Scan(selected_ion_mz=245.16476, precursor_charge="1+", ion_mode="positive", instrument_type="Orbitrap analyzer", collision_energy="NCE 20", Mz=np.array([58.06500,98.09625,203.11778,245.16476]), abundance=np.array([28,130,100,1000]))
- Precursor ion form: [M+H]+
- Determine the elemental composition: C15H20N2O
- Can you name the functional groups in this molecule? tertiary amine, pyridine, piperidine
- Name: Rhombifoline
- Predicted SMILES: C=CCCN1CC2CC(C1)c1cccc(=O)n1C2
